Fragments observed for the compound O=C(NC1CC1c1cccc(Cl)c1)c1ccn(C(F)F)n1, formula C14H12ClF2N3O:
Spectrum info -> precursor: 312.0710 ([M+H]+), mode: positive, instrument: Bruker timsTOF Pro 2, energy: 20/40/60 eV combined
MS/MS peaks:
ABUNDANT: 95.025; 145.022. LESS ABUNDANT: 115.055; 116.063; 151.031; 312.072. LOW ABUNDANCE: 125.016; 162.048; 174.048.
CCS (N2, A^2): 174.3
